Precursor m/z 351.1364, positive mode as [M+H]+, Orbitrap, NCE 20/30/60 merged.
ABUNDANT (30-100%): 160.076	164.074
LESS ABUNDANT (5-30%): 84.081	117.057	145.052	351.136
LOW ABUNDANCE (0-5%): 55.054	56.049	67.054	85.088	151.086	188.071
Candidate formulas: C10H19FN8O3S (+1.8 ppm), C17H22N2O4S (-2.6 ppm), C11H21F3N2O7 (-2.7 ppm), C25H18O2 (-4.4 ppm); 43 CHNOPSFCl formulas within 5 ppm
Which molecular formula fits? C17H22N2O4S
Structural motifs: amide, sulfone, methoxy, benzene ring, indole, pyrrolidine
Canonical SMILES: COc1ccc2[nH]cc(CC(=O)N3CCC(CS(C)(=O)=O)C3)c2c1
